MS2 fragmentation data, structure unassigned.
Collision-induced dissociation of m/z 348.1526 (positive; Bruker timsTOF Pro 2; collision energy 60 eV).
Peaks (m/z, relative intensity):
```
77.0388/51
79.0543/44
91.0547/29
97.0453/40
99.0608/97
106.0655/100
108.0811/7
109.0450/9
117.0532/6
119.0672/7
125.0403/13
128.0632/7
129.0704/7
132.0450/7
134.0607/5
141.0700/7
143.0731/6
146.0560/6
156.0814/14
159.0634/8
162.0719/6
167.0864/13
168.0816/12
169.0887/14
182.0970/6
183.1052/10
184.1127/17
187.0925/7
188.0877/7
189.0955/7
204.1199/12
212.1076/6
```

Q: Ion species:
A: [M+H]+
Q: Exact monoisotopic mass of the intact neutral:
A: 347.1445
Q: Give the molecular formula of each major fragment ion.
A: 106.0655 C7H8N+, 99.0608 C6H8F+, 77.0388 C6H5+
Q: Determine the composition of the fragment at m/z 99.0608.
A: C6H8F+
Q: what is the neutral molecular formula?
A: C18H19F2N3O2
Q: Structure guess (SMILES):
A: O=C(Nc1cccc(Cn2cccnc2=O)c1)C1CCCC(F)(F)C1
Q: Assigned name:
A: 3,3-difluoro-N-{3-[(2-oxo-1,2-dihydropyrimidin-1-yl)methyl]phenyl}cyclohexane-1-carboxamide
